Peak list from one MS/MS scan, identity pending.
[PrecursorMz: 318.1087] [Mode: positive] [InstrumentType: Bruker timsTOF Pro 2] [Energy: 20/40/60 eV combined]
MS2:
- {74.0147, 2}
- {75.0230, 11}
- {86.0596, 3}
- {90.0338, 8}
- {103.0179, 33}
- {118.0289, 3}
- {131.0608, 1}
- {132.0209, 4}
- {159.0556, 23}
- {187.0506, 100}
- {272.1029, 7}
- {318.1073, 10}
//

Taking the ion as [M+H]+, the neutral mass is 318.1087 - 1.0073 = 317.1014 Da.
Q: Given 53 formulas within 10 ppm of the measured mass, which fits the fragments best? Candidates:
C15H15N3O5 +0.8 ppm, 100%
C9H16N7O4P +4.1 ppm, 100%
C13H20NO6P -4.4 ppm, 100%
C15H18ClF2NO2 +6.3 ppm, 100%
C13H12FN7O2 -7.0 ppm, 100%
Result: C15H15N3O5 (+0.8 ppm, RDBE 10). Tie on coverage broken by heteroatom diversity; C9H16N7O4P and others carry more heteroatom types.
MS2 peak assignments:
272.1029 C14H14N3O3+, loss of formic acid (or H2O + CO) (CH2O2)
187.0506 C10H7N2O2+, loss of C5H9NO3
159.0556 C9H7N2O+, loss of C6H9NO4
103.0179 C7H3O+, loss of C8H13N3O4
90.0338 C6H4N+, loss of C9H12N2O5
75.0230 C6H3+, loss of C9H13N3O5
Hit: 4-[4-(3-methyl-1,2,4-oxadiazol-5-yl)benzoyl]morpholine-2-carboxylic acid, C15H15N3O5, o1nc(C)nc1-c1ccc(C(=O)N2CCOC(C(=O)O)C2)cc1
